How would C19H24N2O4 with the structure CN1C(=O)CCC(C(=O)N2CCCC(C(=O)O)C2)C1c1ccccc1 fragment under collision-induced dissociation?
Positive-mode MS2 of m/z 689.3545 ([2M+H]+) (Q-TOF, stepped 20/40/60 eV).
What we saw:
HIGH (above 30% of base peak): 345.181 [C19H25N2O4+] | MID (5-30%): 120.081 [C8H10N+] 185.060 [C12H9O2+] 190.123 [C12H16NO+] 216.102 [C13H14NO2+] 218.118 [C13H16NO2+] | LOW (below 5%): 128.071 [C6H10NO2+]
Collision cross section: 258.4
